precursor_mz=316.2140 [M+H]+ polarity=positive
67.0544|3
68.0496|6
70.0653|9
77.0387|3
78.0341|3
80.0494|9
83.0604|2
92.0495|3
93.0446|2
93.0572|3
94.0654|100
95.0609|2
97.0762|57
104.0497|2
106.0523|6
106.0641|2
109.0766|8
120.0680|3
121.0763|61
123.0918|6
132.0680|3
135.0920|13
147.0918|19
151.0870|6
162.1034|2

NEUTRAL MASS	315.2059
CANDIDATE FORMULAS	C17H25N5O (+2.6 ppm), C15H30N3O2P (-2.7 ppm), C16H30ClN3O (-3.2 ppm), C14H29N5OS (-8.1 ppm); 10 CHNOPSFCl formulas within 10 ppm
FORMULA	C17H25N5O
NAME	5-{[(2S,4R)-2-(4,5-dimethyl-1H-imidazol-2-yl)-4-methoxypyrrolidin-1-yl]methyl}-2-ethylpyrimidine
SMILES	CCc1ncc(CN2CC(OC)CC2c2nc(C)c(C)[nH]2)cn1
INSTRUMENT	Bruker timsTOF Pro 2
COLLISION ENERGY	60 eV
CCS	172.4
